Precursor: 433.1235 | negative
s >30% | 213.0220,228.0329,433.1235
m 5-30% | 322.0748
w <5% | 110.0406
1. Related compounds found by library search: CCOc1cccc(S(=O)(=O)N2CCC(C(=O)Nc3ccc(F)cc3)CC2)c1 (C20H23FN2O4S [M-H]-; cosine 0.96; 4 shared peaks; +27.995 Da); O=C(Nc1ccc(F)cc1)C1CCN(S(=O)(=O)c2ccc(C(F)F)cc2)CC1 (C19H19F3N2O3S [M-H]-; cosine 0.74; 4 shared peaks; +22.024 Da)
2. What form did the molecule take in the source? [M-H]-
3. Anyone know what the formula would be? C21H23FN2O5S
4. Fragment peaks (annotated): 322.0748 C15H16NO5S-; 228.0329 C9H10NO4S-; 213.0220 C9H9O4S-; 110.0406 C6H5FN-
5. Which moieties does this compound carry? ester; amide; sulfonamide; benzene ring; piperidine; aryl fluoride
6. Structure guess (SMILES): CCOC(=O)c1cccc(S(=O)(=O)N2CCC(C(=O)Nc3ccc(F)cc3)CC2)c1
7. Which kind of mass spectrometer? Orbitrap ID-X
8. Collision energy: NCE 20%
